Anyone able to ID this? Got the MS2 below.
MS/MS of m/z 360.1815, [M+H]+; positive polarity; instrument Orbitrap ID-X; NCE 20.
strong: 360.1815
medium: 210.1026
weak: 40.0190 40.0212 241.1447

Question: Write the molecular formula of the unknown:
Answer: C21H21N5O
Question: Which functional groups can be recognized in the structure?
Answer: amide, benzene ring, pyridine
Question: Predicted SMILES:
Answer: CN(C(=O)Cc1cccnc1)C1CN(c2ccc(-c3ccccc3)nn2)C1
